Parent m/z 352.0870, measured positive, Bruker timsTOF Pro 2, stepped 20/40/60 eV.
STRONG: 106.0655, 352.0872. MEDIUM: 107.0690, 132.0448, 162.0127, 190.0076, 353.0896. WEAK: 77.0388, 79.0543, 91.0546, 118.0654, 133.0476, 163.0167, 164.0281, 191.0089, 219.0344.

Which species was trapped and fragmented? [M+H]+. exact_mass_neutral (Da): 351.0790. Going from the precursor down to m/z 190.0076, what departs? C9H10N2O. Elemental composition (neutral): C17H13N5O2S. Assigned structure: c12ccccc1NC(=O)CN(C(=O)c1cnc(-c3ncccn3)s1)C2.
